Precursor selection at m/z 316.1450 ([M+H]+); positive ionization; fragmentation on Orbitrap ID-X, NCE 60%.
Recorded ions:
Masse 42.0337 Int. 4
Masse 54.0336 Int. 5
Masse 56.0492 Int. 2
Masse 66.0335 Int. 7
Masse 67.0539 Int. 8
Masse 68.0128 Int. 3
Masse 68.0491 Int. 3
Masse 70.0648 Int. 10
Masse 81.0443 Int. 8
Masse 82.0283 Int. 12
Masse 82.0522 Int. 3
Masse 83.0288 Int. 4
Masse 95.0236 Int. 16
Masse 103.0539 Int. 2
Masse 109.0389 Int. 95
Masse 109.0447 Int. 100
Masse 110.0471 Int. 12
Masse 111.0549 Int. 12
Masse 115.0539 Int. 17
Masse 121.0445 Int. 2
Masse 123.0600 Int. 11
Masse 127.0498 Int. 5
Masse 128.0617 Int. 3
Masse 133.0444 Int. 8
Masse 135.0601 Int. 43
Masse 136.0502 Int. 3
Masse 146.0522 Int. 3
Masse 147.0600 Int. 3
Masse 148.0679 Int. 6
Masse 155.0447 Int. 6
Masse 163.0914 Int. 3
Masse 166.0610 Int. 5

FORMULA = C17H18FN3O2
GROUPS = amide; methoxy; benzene ring; pyrrolidine; pyrimidine; aryl fluoride
SMILES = COc1nccc(C(=O)N2CCCC2Cc2cccc(F)c2)n1
